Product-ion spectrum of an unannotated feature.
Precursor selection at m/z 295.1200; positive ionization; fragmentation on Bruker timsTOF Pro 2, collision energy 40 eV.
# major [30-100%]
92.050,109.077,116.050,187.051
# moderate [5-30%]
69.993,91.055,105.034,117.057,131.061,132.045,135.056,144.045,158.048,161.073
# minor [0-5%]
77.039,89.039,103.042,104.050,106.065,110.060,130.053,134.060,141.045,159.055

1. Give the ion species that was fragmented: [M+H]+
2. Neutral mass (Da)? 294.1117
3. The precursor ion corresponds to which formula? C16H15N4O2+
4. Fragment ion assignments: 187.051 C10H7N2O2+, 116.050 C8H6N+, 92.050 C6H6N+
5. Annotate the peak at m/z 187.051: C10H7N2O2+
6. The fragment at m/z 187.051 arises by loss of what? C6H8N2
7. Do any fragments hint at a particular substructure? 77.039 = phenyl
8. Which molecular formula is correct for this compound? C16H14N4O2
9. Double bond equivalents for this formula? 12
10. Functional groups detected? urea; benzene ring; pyridine
11. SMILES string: O=C(NCc1ccccn1)Nc1cc(-c2ccccc2)on1
